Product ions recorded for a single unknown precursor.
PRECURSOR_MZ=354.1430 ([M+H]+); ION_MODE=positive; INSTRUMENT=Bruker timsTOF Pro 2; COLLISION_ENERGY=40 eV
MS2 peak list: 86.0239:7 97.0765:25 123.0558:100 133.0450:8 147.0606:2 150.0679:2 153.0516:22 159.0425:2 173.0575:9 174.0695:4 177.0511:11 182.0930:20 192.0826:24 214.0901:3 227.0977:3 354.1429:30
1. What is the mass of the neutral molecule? 353.1351
2. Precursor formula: C17H19F3N3O2+
3. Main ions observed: 182.0930 C8H12N3O2+; 177.0511 C11H7F2+; 153.0516 C9H7F2+; 123.0558 C6H7N2O+; 97.0765 C5H9N2+
4. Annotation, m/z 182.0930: C8H12N3O2+
5. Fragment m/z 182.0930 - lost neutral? C9H7F3
6. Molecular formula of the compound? C17H18F3N3O2
7. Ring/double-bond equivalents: 9
8. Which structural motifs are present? amide, alcohol, benzene ring, pyrrolidine, pyrazole, trifluoromethyl
9. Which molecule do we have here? 1-(1,3-dimethyl-1H-pyrazole-5-carbonyl)-5-[2-(trifluoromethyl)phenyl]pyrrolidin-3-ol
10. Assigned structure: Cc1cc(C(=O)N2CC(O)CC2c2ccccc2C(F)(F)F)n(C)n1
